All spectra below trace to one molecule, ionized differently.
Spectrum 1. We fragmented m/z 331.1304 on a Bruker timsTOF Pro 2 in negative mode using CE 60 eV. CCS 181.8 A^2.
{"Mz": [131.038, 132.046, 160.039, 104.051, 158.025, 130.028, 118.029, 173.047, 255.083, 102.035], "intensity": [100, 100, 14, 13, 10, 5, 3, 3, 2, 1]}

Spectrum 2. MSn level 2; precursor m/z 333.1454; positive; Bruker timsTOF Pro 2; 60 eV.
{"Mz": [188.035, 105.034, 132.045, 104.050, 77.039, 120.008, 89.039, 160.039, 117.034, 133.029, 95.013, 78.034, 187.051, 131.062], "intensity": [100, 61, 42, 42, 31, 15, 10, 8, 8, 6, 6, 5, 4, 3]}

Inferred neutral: 332.1377 from 331.1304 as [M-H]-, 332.1381 from 333.1454 as [M+H]+
formula: C17H20N2O5
fragments: from the [M+H]+ precursor, 188.035 C10H6NO3+, 132.045 C8H6NO+, 120.008 C6H2NO2+, 104.050 C7H6N+, 77.039 C6H5+
smiles: O=C(NCC1(CCO)CCOC1)c1ccc(-c2ccco2)[nH]c1=O
